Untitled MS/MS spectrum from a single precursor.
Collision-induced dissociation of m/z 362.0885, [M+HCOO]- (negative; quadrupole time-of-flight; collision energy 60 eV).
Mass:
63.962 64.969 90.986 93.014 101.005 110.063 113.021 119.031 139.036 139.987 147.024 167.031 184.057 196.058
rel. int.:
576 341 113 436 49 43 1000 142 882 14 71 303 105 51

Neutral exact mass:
317.0897
Give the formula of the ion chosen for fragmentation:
C15H18F2NO5S-
Propose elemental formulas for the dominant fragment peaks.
167.031 C9H5F2O-, 139.036 C8H5F2-, 119.031 C8H4F-, 113.021 C6H3F2-, 93.014 C6H2F-, 90.986 C2H3O2S-, 64.969 HO2S-, 63.962 O2S-
Which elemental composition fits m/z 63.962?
O2S-
Which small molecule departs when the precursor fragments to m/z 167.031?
C6H13NO4S
Best-fit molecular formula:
C14H17F2NO3S
Rings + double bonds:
6
Predicted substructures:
amide, benzene ring, aryl fluoride
Top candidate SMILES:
O=C(CCc1ccc(F)c(F)c1)NCC1CCS(=O)(=O)C1
